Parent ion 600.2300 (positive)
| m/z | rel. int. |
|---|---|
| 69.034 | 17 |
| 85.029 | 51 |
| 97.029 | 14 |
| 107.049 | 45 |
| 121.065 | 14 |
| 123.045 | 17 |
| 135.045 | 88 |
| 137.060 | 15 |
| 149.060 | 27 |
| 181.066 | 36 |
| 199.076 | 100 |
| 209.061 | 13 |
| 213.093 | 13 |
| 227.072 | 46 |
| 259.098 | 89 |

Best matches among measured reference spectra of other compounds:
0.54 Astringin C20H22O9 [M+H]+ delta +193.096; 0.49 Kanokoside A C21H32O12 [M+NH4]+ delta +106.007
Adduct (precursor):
[M+NH4]+
What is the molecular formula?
C27H34O14
Fragmentation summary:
259.098 C15H15O4+, 227.072 C14H11O3+, 149.060 C9H9O2+, 135.045 C8H7O2+, 123.045 C7H7O2+, 107.049 C7H7O+, 85.029 C4H5O2+, 69.034 C4H5O+
Known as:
Gnetifolin K
Tentative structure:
c1cc(OC2OC(CO)C(O)C(O)C2O)c(OC)cc1C=Cc1cc(O)cc(OC2OC(CO)C(O)C(O)C2O)c1
MS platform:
Orbitrap ID-X
Which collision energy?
NCE 60%
